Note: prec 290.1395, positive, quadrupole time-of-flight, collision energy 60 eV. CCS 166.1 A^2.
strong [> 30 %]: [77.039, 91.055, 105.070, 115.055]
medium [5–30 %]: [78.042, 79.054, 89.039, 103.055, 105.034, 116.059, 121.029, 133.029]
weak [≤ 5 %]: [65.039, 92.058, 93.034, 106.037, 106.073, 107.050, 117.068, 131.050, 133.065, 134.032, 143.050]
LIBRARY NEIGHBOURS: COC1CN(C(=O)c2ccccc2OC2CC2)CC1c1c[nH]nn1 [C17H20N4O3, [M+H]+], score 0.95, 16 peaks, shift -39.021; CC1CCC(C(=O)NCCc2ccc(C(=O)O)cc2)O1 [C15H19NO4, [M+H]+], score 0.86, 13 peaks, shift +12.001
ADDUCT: [M+H]+
FORMULA: C16H19NO4
DIAGNOSTIC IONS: 105.034 = benzoyl, 77.039 = phenyl
SMILES: COC(=O)C1(CNC(=O)c2ccccc2OC2CC2)CC1
